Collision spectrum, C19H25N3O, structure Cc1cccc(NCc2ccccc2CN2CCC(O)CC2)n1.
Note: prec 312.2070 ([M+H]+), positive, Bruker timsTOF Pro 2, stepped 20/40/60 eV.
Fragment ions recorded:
65.0393 4 = C5H5+ | 77.0389 9 = C6H5+ | 79.0543 9 = C6H7+ | 91.0547 7 = C7H7+ | 92.0500 42 = C6H6N+ | 103.0549 14 = C8H7+ | 105.0706 100 = C8H9+ | 119.0612 4 = C7H7N2+ | 182.0962 4 = C13H12N+ | 194.0961 4 = C14H12N+ | 195.0945 2 | 204.1387 73 = C13H18NO+ | 209.1075 26 = C14H13N2+ | 211.1234 81 = C14H15N2+ | 312.2072 83 = C19H26N3O+
